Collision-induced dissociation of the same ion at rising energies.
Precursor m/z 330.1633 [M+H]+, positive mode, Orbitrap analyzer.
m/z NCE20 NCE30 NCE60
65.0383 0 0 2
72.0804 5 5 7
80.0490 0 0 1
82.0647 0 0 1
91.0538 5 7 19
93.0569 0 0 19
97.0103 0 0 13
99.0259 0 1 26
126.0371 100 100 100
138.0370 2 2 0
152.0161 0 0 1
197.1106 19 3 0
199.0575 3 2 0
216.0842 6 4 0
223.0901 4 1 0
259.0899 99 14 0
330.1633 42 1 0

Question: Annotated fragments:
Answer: 259.0899 C14H15N2OS+; 197.1106 C10H17N2S+; 126.0371 C6H8NS+; 99.0259 C5H7S+; 97.0103 C5H5S+; 93.0569 C6H7N+; 91.0538 C7H7+
Question: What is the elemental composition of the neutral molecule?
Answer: C18H23N3OS
Question: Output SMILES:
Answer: O=C(NCc1ccccc1)NCC(c1ccsc1)N1CCCC1
